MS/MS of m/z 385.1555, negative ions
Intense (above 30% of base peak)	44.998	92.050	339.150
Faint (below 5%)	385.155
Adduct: [M+HCOO]-
Candidate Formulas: C16H30Cl2O3 (+0.3 ppm), C23H20N2O (-0.8 ppm), C15H24N4O3S (+1.1 ppm); 24 CHNOPSFCl formulas within 5 ppm
Formula: C15H24N4O3S
Fragments: 339.150 C15H23N4O3S-, 92.050 C6H6N-
Groups: sulfonamide; urea; benzene ring; piperidine
Smiles: CN(C)S(=O)(=O)N1CCC(CNC(=O)Nc2ccccc2)CC1
Instrument: Orbitrap ID-X
Collision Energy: 20% (normalized)
